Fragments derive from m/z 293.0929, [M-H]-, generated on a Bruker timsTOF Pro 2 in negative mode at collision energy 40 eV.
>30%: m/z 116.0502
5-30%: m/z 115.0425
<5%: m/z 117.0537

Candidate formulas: C17H14N2O3 (-0.9 ppm), C9H16ClFN6O2 (-1.9 ppm), C14H24Cl2S (+8.8 ppm); 40 CHNOPSFCl formulas within 10 ppm
Top-ranked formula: C17H14N2O3
Main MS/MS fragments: 116.0502 C8H6N-, 115.0425 C8H5N-
Identify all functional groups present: carboxylic acid; amide; benzene ring; indole
Please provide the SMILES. Cc1ccc(C(=O)O)cc1NC(=O)c1ccc2cc[nH]c2c1
